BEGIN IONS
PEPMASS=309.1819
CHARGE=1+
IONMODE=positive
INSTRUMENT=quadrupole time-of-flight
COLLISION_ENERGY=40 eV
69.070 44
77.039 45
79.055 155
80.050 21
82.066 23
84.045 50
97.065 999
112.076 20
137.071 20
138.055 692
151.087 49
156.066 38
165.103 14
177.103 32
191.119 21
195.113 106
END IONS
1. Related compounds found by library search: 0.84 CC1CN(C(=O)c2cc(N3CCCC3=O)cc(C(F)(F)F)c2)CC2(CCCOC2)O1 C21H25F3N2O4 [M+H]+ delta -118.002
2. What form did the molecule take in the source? [M+H]+
3. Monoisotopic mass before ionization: 308.1736
4. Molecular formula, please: C16H24N2O4
5. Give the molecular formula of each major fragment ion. 138.055 C7H8NO2+, 97.065 C6H9O+, 79.055 C6H7+
6. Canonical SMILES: CCCc1cc(C(=O)N2CC(C)OC3(CCCOC3)C2)no1
